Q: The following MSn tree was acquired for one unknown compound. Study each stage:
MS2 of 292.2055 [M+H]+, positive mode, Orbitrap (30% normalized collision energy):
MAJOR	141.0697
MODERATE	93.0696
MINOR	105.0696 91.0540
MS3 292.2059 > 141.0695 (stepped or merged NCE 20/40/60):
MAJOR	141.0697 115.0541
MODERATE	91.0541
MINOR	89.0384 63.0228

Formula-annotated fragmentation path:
C21H26N+ -(C10H17N)-> C11H9+
- Based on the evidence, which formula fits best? C21H25N
- State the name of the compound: terbinafine
- What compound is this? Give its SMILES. CN(CC=CC#CC(C)(C)C)Cc1cccc2ccccc12
